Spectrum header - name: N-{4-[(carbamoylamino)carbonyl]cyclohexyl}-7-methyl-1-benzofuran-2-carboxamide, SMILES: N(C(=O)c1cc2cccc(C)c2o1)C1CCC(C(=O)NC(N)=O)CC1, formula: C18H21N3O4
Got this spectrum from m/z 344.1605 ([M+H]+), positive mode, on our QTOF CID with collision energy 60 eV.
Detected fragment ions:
Intense, 30-100%	103.055, 159.044
Moderate, 5-30%	77.039, 81.071, 105.070
Faint, 0-5%	79.055, 102.047
